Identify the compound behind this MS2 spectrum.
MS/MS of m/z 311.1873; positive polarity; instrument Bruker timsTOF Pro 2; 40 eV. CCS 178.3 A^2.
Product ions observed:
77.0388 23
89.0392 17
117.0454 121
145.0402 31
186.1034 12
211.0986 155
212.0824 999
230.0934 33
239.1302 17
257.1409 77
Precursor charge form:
[M+H]+
Monoisotopic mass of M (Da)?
310.1794
Which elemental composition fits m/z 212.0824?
C12H10N3O+
Which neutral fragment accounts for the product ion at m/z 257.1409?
C4H6
What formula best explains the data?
C18H22N4O
Anyone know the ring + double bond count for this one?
10
Groups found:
amide, benzene ring
Identify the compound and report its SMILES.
CCN(CC1CC1)C(=O)c1nc(C2CC2)n(-c2ccccc2)n1
